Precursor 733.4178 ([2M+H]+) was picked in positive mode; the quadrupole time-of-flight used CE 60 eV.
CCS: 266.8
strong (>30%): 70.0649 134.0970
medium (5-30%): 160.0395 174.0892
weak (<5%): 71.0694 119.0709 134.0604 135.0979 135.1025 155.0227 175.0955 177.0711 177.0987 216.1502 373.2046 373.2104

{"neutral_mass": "366.2056", "formula": "C21H26N4O2", "fragments": "160.0395 C9H6NO2+, 134.0970 C9H12N+, 70.0649 C4H8N+", "diagnostic_ions": "70.0649 = pyrrolinium (proline/pyrrolidine immonium)", "smiles": "C1CC1NC(=O)c1cccc(CNC(=O)N2CCCC2c2cccn2C)c1"}
